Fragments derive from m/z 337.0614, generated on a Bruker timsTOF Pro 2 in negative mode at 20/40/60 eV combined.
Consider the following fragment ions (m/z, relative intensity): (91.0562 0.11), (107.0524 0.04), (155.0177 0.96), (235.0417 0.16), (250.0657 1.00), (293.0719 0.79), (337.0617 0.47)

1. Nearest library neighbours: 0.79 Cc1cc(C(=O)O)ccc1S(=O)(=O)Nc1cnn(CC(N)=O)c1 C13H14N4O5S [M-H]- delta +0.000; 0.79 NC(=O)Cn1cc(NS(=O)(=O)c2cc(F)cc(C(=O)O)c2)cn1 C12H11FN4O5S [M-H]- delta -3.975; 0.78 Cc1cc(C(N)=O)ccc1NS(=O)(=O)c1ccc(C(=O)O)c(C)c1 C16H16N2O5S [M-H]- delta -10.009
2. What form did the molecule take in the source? [M-H]-
3. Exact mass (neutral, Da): 338.0685
4. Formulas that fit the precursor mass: C13H14N4O5S (+0.5 ppm), C9H17ClF2N2O7 (-1.7 ppm), C15H12F2N2O5 (-8.1 ppm); 111 CHNOPSFCl formulas within 10 ppm
5. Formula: C13H14N4O5S
6. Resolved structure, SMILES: Cc1cc(S(=O)(=O)Nc2cnn(CC(N)=O)c2)ccc1C(=O)O
7. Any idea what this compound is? 4-{[1-(carbamoylmethyl)-1H-pyrazol-4-yl]sulfamoyl}-2-methylbenzoic acid
